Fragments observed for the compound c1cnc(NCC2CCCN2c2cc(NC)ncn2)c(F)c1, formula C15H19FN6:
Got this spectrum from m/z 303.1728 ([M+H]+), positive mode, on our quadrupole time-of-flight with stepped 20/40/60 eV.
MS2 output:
dominant [30-100%]: 191.130 [C10H15N4+]	303.173 [C15H20FN6+]. intermediate [5-30%]: 81.045 [C4H5N2+]	137.083 [C6H9N4+]	149.085	163.098 [C8H11N4+]. minor [0-5%]: 125.051 [C6H6FN2+]	151.067 [C8H8FN2+]	164.119 [C9H14N3+].
Collision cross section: 167.5
